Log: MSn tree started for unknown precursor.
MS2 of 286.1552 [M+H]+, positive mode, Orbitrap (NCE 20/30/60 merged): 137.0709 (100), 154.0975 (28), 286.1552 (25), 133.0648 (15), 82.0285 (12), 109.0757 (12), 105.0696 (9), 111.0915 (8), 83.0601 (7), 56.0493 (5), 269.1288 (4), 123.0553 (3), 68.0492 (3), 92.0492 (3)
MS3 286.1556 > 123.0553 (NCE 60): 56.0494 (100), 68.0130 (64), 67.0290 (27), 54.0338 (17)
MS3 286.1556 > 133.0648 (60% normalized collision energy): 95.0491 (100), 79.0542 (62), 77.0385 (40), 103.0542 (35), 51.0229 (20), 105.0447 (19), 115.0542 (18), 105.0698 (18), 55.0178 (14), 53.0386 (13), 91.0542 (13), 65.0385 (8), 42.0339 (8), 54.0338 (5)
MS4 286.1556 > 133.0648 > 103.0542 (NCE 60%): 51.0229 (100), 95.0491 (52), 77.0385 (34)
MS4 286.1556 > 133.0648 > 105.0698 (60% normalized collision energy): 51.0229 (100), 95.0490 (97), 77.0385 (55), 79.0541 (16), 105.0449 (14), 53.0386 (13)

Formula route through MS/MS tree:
C16H20N3O2+ -(C10H13NO)-> C6H7N2O+
C16H20N3O2+ -(C7H11N3O)-> C9H9O+ -(CH2O)-> C8H7+
C16H20N3O2+ -(C7H11N3O)-> C9H9O+ -(CO)-> C8H9+
FORMULA	C16H19N3O2
SMILES	CCc1nn(C)cc1C(=O)NC1c2ccccc2CC1O
